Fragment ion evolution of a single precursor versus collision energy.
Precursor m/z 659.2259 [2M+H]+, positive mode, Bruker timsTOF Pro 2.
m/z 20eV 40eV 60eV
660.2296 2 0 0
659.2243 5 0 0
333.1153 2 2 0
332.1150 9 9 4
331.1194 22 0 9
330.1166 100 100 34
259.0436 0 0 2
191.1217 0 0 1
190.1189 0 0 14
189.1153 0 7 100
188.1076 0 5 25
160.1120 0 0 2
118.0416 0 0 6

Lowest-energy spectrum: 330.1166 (C18H20NO3S+) on top. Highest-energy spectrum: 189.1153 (C12H15NO+) on top.
{"fragments": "330.1166 C18H20NO3S+; 189.1153 C12H15NO+; 188.1076 C12H14NO+", "formula": "C18H19NO3S", "smiles": "O=C(c1ccc(CS(=O)(=O)c2ccccc2)cc1)N1CCCC1"}
